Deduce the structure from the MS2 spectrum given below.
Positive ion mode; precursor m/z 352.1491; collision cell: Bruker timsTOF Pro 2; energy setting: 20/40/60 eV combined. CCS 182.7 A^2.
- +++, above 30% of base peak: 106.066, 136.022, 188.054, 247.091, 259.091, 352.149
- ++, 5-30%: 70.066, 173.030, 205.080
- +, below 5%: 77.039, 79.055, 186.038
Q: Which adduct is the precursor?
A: [M+H]+
Q: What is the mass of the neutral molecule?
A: 351.1405
Q: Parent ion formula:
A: C20H22N3OS+
Q: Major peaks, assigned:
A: 259.091 C14H15N2OS+, 247.091 C13H15N2OS+, 205.080 C11H13N2S+, 188.054 C11H10NS+, 173.030 C10H7NS+, 136.022 C7H6NS+, 106.066 C7H8N+, 70.066 C4H8N+
Q: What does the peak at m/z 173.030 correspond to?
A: C10H7NS+
Q: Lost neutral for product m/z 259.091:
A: C6H7N
Q: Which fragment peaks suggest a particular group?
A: 77.039 = phenyl, 70.066 = pyrrolinium (proline/pyrrolidine immonium)
Q: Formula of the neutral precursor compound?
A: C20H21N3OS
Q: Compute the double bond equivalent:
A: 12
Q: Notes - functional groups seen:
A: amide; aniline nitrogen; benzene ring; pyrrolidine; thiazole
Q: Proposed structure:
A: O=C(CCNc1ccccc1)N1CCCC1c1nc2ccccc2s1
Q: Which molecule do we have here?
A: 1-[2-(1,3-benzothiazol-2-yl)pyrrolidin-1-yl]-3-(phenylamino)propan-1-one
